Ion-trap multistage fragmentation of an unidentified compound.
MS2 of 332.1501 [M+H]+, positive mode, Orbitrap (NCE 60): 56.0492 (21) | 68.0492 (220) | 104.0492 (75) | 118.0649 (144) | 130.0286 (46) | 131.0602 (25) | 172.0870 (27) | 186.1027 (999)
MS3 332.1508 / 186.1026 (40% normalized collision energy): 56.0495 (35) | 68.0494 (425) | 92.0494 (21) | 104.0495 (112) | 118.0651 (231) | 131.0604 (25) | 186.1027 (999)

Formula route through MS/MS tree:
C19H18N5O+, minus C8H6N2O gives C11H12N3+
{"formula": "C19H17N5O", "smiles": "N#Cc1cccc(C(=O)NCCc2nnc(-c3ccccc3)n2C)c1"}
